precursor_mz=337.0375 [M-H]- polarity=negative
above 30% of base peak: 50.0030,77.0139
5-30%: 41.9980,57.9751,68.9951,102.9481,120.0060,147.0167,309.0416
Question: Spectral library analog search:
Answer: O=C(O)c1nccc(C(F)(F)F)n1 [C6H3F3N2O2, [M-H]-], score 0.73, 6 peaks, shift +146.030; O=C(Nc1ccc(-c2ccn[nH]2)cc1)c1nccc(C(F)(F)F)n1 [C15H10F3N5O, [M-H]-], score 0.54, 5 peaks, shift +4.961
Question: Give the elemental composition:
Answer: C14H9F3N4OS
Question: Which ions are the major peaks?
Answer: 309.0416 C13H8F3N4S-, 77.0139 C4HN2-, 41.9980 CNO-
Question: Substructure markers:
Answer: 41.9980 = cyanate
Question: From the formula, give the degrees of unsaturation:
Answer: 11
Question: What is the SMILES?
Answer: Cc1cccc2sc(NC(=O)c3nccc(C(F)(F)F)n3)nc12
Question: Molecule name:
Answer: N-(4-methyl-1,3-benzothiazol-2-yl)-4-(trifluoromethyl)pyrimidine-2-carboxamide
Question: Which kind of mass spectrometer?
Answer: Orbitrap ID-X
Question: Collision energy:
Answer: NCE 60
